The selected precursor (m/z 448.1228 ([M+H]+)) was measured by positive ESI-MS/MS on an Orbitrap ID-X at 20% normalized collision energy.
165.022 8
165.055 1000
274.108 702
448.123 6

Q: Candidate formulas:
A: C22H22FNO6S (+0.8 ppm), C12H26ClF3N3O7P (+1.4 ppm), C10H23ClF4N7O4P (-4.2 ppm); 139 CHNOPSFCl formulas within 5 ppm
Q: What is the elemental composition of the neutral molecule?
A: C22H22FNO6S
Q: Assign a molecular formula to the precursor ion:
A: C22H23FNO6S+
Q: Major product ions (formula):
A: 274.108 C15H16NO4+, 165.055 C9H9O3+
Q: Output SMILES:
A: COc1cccc(C(=O)NCC(c2ccco2)S(=O)(=O)c2ccc(F)c(C)c2)c1OC
